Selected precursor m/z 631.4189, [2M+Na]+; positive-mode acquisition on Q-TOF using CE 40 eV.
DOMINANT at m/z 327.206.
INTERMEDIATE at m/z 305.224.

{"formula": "C18H28N2O2"}
